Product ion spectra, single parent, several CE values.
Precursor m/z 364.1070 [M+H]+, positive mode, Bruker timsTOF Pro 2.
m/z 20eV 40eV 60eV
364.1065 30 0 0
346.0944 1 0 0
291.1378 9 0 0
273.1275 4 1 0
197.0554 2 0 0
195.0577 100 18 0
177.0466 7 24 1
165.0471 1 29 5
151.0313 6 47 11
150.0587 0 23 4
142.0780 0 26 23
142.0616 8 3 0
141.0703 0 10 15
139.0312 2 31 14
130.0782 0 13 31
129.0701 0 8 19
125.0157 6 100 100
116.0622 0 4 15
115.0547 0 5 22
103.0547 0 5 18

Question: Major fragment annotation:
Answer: 177.0466 C11H10Cl+; 165.0471 C10H10Cl+; 151.0313 C9H8Cl+; 142.0780 C11H10+; 141.0703 C11H9+; 139.0312 C8H8Cl+; 130.0782 C10H10+; 129.0701 C10H9+
Question: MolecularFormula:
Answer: C17H18ClN3O4
Question: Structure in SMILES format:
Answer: O=C(O)Cn1ccc(NC(=O)C2(c3ccccc3Cl)CCOCC2)n1
